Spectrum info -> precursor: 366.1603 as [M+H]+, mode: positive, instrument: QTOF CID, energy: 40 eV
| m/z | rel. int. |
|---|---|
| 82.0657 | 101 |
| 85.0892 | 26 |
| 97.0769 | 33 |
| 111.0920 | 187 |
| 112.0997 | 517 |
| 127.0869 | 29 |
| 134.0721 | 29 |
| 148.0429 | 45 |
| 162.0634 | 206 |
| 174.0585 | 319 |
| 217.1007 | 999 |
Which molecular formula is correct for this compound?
C16H23N5O3S
Elucidated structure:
Cn1cc(-c2cc(CN3CCCN(S(=O)(=O)C4CC4)CC3)on2)cn1
